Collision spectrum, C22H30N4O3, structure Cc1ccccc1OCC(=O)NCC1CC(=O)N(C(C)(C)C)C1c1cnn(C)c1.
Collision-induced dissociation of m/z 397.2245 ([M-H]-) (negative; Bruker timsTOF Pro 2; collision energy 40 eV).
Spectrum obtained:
       m/z  Abundance        Ion
   106.066          6     C7H8N-
   107.051        100     C7H7O-
   118.047          3
   121.077          4    C7H9N2-
   220.150          7
   232.145          4 C13H18N3O-
   339.218          4 C20H27N4O-
CCS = 194.8
